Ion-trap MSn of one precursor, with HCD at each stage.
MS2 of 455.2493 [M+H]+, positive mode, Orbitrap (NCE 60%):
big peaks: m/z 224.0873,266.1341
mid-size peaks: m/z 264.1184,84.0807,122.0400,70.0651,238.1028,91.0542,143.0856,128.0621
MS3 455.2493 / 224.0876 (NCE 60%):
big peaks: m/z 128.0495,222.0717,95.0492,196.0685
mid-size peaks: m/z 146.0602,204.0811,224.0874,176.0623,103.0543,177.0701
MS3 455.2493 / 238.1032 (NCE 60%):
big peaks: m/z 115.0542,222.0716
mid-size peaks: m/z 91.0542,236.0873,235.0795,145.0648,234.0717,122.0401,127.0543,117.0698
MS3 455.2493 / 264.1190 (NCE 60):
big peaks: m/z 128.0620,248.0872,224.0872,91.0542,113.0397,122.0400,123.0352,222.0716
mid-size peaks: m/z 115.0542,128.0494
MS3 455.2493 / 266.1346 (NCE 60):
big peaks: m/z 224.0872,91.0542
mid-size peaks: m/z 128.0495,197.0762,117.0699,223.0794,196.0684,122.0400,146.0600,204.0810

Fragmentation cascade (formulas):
C30H32FN2O+, minus C15H21NO gives C15H11FN+
C30H32FN2O+, minus C14H19NO gives C16H13FN+
C30H32FN2O+, minus C12H17NO gives C18H15FN+
C30H32FN2O+, minus C12H15NO gives C18H17FN+
{"formula": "C30H31FN2O", "smiles": "Fc1ccc(-n2cc(CCCCN3CCC4(CC3)OCc3ccccc34)c3ccccc32)cc1", "name": "Siramesine"}
